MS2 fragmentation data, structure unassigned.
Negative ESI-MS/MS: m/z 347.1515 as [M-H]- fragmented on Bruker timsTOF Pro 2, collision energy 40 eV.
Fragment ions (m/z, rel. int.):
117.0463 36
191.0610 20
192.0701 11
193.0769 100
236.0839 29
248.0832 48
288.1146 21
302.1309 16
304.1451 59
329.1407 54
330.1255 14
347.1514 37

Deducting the [M-H]- adduct from the precursor gives 347.1515 + 1.0073 = 348.1588 Da.
Tolerance 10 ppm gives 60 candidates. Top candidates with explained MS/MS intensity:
C20H20N4O2 +0.4 ppm, 100%
C10H18F2N10O2 +1.6 ppm, 100%
C12H24N6O4S +2.3 ppm, 100%
Coverage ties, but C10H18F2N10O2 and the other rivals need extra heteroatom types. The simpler C20H20N4O2 is right (+0.4 ppm; RDBE 13).
Assign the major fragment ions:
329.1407 C20H17N4O-, loss of water (H2O)
304.1451 C19H18N3O-, loss of isocyanic acid (CHNO)
248.0832 C15H10N3O-, loss of C5H9NO
193.0769 C13H9N2-, loss of C7H10N2O2
117.0463 C7H5N2-, loss of C13H14N2O2
These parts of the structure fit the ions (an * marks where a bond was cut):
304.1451 *CC1CCN(C(=O)c2cccc(Nc3ccc(C#N)cc3)c2)C1
193.0769 *c1cccc(Nc2ccc(C#N)cc2)c1
117.0463 *Nc1ccc(C#N)cc1
Identified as 2-(1-{3-[(4-cyanophenyl)amino]benzoyl}pyrrolidin-3-yl)acetamide (C20H20N4O2); SMILES: N#Cc1ccc(Nc2cccc(C(=O)N3CCC(CC(N)=O)C3)c2)cc1
